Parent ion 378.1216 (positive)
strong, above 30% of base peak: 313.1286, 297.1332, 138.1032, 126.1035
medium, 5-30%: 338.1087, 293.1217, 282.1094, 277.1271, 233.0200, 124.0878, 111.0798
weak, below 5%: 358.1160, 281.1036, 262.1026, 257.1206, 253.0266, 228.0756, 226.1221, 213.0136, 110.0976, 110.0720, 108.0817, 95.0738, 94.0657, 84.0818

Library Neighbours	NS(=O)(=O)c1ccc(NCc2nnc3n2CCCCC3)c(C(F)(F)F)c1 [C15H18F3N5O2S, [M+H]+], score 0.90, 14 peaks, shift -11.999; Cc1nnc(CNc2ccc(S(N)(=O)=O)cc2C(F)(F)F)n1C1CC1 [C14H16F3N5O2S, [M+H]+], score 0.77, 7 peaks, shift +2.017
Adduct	[M+H]+
Formula	C14H18F3N5O2S
Fragments	338.1087 C14H17FN5O2S+; 297.1332 C14H16F3N4+; 126.1035 C6H12N3+
Rdbe	7
Smiles	CC(C)c1nnc(CNc2ccc(S(N)(=O)=O)cc2C(F)(F)F)n1C
Instrument	Bruker timsTOF Pro 2
Collision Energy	40 eV
Ccs	186.5
